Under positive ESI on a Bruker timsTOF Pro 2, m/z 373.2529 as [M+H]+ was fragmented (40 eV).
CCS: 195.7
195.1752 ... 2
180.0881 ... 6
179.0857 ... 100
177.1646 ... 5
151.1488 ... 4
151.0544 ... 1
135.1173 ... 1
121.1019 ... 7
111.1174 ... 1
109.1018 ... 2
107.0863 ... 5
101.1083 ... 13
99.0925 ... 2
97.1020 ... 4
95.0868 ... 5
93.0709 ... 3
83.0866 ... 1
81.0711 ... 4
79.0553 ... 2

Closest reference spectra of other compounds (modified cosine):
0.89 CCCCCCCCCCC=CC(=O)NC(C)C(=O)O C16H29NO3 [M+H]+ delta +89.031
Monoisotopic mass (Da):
372.2447
Candidate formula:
C19H36N2O3S
Inferred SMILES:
CCC(C)(C)C1CCC(CC(=O)N2CCCN(S(C)(=O)=O)CC2)CC1
Record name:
1-(4-methanesulfonyl-1,4-diazepan-1-yl)-2-[4-(2-methylbutan-2-yl)cyclohexyl]ethan-1-one
